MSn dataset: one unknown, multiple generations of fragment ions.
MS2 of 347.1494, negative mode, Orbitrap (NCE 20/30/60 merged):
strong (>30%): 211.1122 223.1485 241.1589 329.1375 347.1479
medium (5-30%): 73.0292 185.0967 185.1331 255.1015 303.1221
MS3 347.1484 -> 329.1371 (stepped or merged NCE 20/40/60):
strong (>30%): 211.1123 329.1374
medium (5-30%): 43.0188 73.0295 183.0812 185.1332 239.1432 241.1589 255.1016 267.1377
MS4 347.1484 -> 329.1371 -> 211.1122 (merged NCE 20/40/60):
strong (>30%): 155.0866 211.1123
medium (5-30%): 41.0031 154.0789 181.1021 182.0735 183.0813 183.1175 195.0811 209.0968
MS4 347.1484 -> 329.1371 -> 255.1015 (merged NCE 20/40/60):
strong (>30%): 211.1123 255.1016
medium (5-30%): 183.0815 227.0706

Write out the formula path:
C19H23O6- -(H2O)-> C19H21O5- -(C4H6O4)-> C15H15O-
C19H23O6- -(H2O)-> C19H21O5- -(C3H6O2)-> C16H15O3-
ADDUCT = [M-H]-
FORMULA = C19H24O6
CLASS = Prenol lipids / Diterpenoids
SMILES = C=C1CC23CC1CCC2C12OC(=O)C(C)(C(O)CC1O)C2C3C(=O)O
NAME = Gibberellin A54
